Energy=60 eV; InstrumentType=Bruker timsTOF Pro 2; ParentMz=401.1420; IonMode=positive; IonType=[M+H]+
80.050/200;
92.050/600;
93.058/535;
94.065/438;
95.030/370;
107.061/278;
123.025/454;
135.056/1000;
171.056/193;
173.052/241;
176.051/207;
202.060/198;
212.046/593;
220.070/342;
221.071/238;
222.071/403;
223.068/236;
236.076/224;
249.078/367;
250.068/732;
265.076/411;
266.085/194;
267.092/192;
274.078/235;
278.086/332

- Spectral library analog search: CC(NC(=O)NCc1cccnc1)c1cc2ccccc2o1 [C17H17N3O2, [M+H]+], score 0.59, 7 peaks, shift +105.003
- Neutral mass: 400.1336
- Formula: C23H17FN4O2
- Putative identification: 4-(4-fluorophenyl)-3-(2-hydroxyphenyl)-5-[(pyridin-3-yl)methyl]-1H,4H,5H,6H-pyrrolo[3,4-c]pyrazol-6-one
- Tentative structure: O=C1c2[nH]nc(-c3ccccc3O)c2C(c2ccc(F)cc2)N1Cc1cccnc1
